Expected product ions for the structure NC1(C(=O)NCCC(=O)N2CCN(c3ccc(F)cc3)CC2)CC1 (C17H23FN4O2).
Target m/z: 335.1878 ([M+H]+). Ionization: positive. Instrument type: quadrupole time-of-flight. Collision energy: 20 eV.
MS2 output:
335.189 73 C17H24FN4O2+
318.161 4 C17H21FN3O2+
317.178 31 C17H22FN4O+
290.167 3 C16H21FN3O+
252.151 14 C13H19FN3O+
250.135 2 C13H17FN3O+
235.125 11 C13H16FN2O+
181.114 66 C10H14FN2+
155.082 100 C7H11N2O2+
140.071 3 C7H10NO2+
138.056 55 C7H8NO2+
137.072 21
113.072 2 C5H9N2O+
96.045 22
84.045 2 C4H6NO+
